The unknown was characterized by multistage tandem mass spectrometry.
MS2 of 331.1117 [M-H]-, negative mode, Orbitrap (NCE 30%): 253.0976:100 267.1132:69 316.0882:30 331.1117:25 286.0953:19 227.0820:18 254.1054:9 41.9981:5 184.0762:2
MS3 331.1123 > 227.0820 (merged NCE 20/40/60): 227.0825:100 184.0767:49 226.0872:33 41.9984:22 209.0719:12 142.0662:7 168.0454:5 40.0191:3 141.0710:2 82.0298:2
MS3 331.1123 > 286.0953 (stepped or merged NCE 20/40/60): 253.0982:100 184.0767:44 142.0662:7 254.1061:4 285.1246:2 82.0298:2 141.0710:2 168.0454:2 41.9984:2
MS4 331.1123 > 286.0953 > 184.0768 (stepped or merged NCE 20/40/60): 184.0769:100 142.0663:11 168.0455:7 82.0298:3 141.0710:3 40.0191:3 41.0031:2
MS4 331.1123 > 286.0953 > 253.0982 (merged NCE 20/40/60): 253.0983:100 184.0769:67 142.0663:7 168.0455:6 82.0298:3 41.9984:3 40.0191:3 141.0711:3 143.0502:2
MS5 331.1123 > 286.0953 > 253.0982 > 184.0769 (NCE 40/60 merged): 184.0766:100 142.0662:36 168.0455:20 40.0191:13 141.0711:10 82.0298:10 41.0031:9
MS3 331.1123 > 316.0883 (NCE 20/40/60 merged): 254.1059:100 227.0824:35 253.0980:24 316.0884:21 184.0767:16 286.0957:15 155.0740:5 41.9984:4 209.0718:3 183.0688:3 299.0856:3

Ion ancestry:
C17H19N2O3S- -(C4H8OS)-> C13H11N2O2-
C17H19N2O3S- -(CH3)-> C16H16N2O3S-
Formula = C17H20N2O3S
Smiles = Cc1[nH]c(=O)c(C(=O)NC(C)C[S+](C)[O-])cc1-c1ccccc1
